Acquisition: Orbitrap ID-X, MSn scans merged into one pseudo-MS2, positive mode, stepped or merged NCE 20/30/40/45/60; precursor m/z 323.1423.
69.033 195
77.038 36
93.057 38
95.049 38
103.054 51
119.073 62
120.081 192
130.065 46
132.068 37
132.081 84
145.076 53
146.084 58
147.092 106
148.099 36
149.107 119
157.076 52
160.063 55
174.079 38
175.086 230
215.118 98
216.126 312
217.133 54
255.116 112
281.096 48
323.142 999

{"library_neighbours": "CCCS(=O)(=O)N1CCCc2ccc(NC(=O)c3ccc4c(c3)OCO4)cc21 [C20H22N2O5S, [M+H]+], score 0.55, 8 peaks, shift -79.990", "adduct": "[M+H]+", "candidate_formulas": "C16H22N2O3S (-0.3 ppm), C14H24F2N2S2 (+0.4 ppm), C19H18F4 (+1.7 ppm); 21 CHNOPSFCl formulas within 5 ppm", "formula": "C16H22N2O3S", "precursor_ion": "C16H23N2O3S+", "fragments": "216.126 C13H16N2O+, 175.086 C10H11N2O+, 149.107 C9H13N2+, 120.081 C8H10N+, 69.033 C4H5O+", "groups": "amide, aniline nitrogen, sulfonamide, benzene ring", "smiles": "CC(C)S(=O)(=O)Nc1ccc2c(c1)CN(C(=O)C1CC1)CC2"}
